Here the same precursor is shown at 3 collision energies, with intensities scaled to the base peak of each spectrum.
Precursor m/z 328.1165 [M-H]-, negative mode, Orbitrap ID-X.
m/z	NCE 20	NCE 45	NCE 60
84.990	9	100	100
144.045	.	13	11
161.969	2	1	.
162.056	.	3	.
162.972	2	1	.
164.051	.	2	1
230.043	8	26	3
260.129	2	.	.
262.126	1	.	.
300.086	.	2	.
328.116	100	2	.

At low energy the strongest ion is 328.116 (C16H17F3NO3-), but at high energy 84.990 (CF3O-) outgrows it.
Identify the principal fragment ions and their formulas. 230.043 C10H7F3NO2-; 144.045 C9H6NO-; 84.990 CF3O-. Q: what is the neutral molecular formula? C16H18F3NO3. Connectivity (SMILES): O=C(NC1CCC12CCOCC2)c1cccc(OC(F)(F)F)c1.
